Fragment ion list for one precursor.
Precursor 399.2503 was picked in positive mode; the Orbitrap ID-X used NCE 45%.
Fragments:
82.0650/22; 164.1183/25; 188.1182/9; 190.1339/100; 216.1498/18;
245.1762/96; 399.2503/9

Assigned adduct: [M+H]+. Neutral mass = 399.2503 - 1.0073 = 398.2430 Da.
25 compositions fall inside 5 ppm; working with C21H30N6O2 (0.0 ppm; RDBE 10).
Key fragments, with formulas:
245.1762 C14H21N4+, loss of C7H10N2O2
216.1498 C13H18N3+, loss of C8H13N3O2
190.1339 C11H16N3+, loss of C10H15N3O2
188.1182 C11H14N3+, loss of C10H17N3O2
164.1183 C9H14N3+, loss of C12H17N3O2
82.0650 C5H8N+, loss of C16H23N5O2
Substructure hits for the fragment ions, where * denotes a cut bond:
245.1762 *CN1CCN(c2nc(C3CC3)nc(C)c2C)CC1
216.1498 *CCN(CC*)c1nc(C2CC2)nc(C)c1C
164.1183 *N(*)c1nc(C2CC2)nc(C)c1C
Spectrum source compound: Cc1nc(C2CC2)nc(N2CCN(Cc3nnc(C4CCOCC4)o3)CC2)c1C, C21H30N6O2.
